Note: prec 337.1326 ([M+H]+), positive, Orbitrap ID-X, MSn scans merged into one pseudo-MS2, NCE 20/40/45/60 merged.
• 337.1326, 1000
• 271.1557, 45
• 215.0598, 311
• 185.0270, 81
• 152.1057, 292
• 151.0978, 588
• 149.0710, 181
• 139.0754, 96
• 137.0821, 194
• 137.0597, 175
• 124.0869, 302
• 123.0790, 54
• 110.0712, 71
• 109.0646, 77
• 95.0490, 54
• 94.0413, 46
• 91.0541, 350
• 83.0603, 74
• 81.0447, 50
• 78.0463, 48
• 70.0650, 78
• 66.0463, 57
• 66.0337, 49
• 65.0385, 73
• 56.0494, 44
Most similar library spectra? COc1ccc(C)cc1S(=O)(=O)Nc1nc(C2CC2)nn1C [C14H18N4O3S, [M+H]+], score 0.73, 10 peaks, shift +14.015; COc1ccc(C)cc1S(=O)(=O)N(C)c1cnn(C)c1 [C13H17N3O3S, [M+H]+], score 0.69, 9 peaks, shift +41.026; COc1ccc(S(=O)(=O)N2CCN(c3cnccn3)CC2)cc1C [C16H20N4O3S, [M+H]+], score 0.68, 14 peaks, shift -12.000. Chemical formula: C15H20N4O3S. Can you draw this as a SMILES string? COc1ccc(S(=O)(=O)NCc2nccc(N(C)C)n2)cc1C.
